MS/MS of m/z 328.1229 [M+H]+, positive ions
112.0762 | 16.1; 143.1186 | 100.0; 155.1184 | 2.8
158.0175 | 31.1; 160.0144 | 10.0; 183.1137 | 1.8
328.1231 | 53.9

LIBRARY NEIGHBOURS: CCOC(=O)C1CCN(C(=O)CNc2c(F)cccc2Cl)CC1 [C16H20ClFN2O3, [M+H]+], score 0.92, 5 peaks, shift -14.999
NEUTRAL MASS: 327.1150
FORMULA: C15H19ClFN3O2
PRECURSOR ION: C15H20ClFN3O2+
FRAGMENTS: 158.0175 C7H6ClFN+; 143.1186 C7H15N2O+; 112.0762 C6H10NO+
SMILES: CNC(=O)C1CCN(C(=O)CNc2c(F)cccc2Cl)CC1
NAME: 1-{2-[(2-chloro-6-fluorophenyl)amino]acetyl}-N-methylpiperidine-4-carboxamide
INSTRUMENT: Bruker timsTOF Pro 2
COLLISION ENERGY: 20 eV
CCS: 170.8
